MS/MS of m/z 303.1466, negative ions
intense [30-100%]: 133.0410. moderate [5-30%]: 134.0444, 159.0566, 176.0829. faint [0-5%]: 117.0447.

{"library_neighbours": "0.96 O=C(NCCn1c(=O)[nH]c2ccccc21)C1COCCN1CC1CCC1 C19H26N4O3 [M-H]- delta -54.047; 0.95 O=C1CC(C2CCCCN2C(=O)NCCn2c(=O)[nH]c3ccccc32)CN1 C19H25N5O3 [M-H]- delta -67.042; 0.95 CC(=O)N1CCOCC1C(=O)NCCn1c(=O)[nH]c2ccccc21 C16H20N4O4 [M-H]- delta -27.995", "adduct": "[M-H]-", "neutral_mass": "304.1535", "formula": "C15H20N4O3", "smiles": "O=C(NCCn1c(=O)[nH]c2ccccc21)C1NCCOC1C", "instrument": "Bruker timsTOF Pro 2", "collision_energy": "40 eV", "ccs": "172.6"}
